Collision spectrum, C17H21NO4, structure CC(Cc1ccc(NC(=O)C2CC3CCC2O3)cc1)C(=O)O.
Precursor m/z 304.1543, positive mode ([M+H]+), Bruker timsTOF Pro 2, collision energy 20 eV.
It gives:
230.1182 / 100%
304.1549 / 77%
106.0653 / 55%
125.0601 / 51%
97.0651 / 37%
286.1446 / 33%
212.1079 / 31%
258.1493 / 28%
79.0538 / 27%
81.0332 / 18%
180.1025 / 16%
162.0917 / 13%
206.0819 / 12%
134.0969 / 12%
81.0699 / 11%
95.0493 / 6%
CCS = 176.8
